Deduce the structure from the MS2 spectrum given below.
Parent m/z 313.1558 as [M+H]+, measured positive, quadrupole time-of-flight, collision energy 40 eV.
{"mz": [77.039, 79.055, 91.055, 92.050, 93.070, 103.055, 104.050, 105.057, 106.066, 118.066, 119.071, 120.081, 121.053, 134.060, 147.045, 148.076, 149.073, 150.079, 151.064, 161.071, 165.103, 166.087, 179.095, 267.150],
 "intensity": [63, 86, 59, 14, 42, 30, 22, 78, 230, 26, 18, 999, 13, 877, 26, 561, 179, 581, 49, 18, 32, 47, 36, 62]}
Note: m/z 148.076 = C9H10NO+. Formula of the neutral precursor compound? C18H20N2O3. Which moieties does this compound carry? carboxylic acid, amide, aniline nitrogen, benzene ring. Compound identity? (2S)-2-{[3-(dimethylamino)phenyl]formamido}-3-phenylpropanoic acid. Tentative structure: CN(C)c1cccc(C(=O)NC(Cc2ccccc2)C(=O)O)c1.
